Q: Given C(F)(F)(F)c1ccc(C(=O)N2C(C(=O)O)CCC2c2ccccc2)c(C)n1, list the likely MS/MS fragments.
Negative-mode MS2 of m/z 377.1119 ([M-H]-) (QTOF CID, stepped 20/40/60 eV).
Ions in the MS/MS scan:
# Abundant [>30%]
160.038, 333.122, 377.113
# Less abundant [5-30%]
229.060, 305.092
# Low abundance [<5%]
68.997, 172.077, 202.048, 227.044, 255.075
